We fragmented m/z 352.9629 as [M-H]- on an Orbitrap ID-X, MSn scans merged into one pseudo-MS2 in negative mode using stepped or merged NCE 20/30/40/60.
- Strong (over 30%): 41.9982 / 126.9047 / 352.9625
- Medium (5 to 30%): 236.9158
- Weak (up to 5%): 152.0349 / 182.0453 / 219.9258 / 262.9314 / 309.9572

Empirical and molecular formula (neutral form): C9H11IN2O5. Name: idoxuridine. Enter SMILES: O=c1[nH]c(=O)n(C2CC(O)C(CO)O2)cc1I.
